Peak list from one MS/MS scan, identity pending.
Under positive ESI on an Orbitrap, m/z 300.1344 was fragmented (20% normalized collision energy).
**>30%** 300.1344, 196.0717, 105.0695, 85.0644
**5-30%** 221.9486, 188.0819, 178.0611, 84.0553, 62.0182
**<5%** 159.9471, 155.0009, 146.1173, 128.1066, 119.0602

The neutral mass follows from [M+H]+ as 300.1344 - 1.0073 = 299.1271 Da.
Exam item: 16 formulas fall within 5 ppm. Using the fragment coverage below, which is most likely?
C16H17N3O3 +0.4 ppm, 87%
C8H19ClFN7O2 -0.5 ppm, 65%
C9H17N9OS -1.9 ppm, 80%
C9H23ClN5O2P -2.2 ppm, 65%
C13H18FN3O4 -3.4 ppm, 79%
The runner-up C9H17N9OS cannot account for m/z 188.0819, which C16H17N3O3 explains as C10H10N3O+.
Scoring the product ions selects C16H17N3O3 (mass error +0.4 ppm, RDBE 10).
Product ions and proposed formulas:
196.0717 C8H10N3O3+, loss of C8H8
188.0819 C10H10N3O+, loss of C6H8O2
178.0611 C8H8N3O2+, loss of C8H10O
105.0695 C8H9+, loss of C8H9N3O3
84.0553 C3H6N3+, loss of C13H12O3
The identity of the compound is CC(c1ccccc1)n1ccc(NC(=O)C2(C(=O)O)CC2)n1, formula C16H17N3O3.
